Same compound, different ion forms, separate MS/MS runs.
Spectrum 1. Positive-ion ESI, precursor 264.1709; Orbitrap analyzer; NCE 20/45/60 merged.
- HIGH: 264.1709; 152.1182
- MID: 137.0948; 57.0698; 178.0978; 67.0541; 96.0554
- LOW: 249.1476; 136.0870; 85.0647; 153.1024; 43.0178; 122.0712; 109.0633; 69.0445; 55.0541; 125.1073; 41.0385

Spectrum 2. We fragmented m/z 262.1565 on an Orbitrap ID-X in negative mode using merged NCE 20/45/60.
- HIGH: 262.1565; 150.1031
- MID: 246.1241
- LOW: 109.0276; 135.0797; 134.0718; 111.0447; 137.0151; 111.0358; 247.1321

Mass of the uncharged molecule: 263.1636 from 264.1709 as [M+H]+; 263.1638 from 262.1565 as [M-H]-.
1. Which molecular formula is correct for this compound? C14H21N3O2
2. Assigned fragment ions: from the [M-H]- precursor, 246.1241 C13H16N3O2-, 150.1031 C8H12N3-, 135.0797 C7H9N3-, 134.0718 C7H8N3-, 111.0447 C6H7O2-
3. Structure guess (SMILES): CC(C)(C)c1ncc(NC(=O)C2CCOCC2)cn1
